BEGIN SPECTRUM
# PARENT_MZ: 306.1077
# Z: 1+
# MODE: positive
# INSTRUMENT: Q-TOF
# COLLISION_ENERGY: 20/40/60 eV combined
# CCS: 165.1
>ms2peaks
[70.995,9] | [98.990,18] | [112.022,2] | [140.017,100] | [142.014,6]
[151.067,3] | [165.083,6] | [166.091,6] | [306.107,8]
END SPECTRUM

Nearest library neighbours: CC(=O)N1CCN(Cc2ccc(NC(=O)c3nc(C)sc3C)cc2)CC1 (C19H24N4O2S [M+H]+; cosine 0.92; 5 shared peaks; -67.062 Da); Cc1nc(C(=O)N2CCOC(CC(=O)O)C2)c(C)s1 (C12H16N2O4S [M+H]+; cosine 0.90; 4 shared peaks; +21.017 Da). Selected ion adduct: [M+H]+. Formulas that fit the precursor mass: C15H16FN3OS (+2.0 ppm), C8H21Cl2N5O3 (-5.6 ppm), C13H20ClNO5 (-8.4 ppm), C9H21ClFN3O3S (+9.2 ppm), C8H21FN3O4PS (+9.8 ppm); 45 CHNOPSFCl formulas within 10 ppm. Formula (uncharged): C15H16FN3OS. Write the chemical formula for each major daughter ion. 166.091 C9H11FN2+; 165.083 C9H10FN2+; 151.067 C8H8FN2+; 140.017 C6H6NOS+. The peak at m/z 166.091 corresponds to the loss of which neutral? C6H6NOS. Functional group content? amide; aniline nitrogen; benzene ring; thiazole; aryl fluoride. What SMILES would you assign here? Cc1nc(C(=O)N2CCN(C)c3ccc(F)cc32)c(C)s1.
